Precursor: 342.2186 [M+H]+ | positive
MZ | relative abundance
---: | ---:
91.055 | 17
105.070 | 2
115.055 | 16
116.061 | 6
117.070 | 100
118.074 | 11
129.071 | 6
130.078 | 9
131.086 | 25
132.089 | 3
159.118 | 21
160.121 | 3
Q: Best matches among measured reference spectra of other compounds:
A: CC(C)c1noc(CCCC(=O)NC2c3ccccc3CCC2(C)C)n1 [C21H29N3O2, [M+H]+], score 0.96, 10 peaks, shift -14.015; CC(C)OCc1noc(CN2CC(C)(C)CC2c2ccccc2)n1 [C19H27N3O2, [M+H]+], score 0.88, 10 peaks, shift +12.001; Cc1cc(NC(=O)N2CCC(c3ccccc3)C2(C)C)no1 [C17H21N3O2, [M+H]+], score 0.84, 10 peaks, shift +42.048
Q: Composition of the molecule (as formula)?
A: C20H27N3O2
Q: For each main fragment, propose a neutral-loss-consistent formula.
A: 159.118 C12H15+; 131.086 C10H11+; 117.070 C9H9+; 115.055 C9H7+; 91.055 C7H7+
Q: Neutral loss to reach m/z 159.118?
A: C8H13N3O2
Q: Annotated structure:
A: Cc1noc(C)c1CN(C)C(=O)NC(C)c1ccc2c(c1)CCCC2
Q: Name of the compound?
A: 3-[(3,5-dimethyl-1,2-oxazol-4-yl)methyl]-3-methyl-1-[1-(5,6,7,8-tetrahydronaphthalen-2-yl)ethyl]urea
Q: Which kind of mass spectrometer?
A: Bruker timsTOF Pro 2
Q: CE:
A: 60 eV
Q: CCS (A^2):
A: 184.8
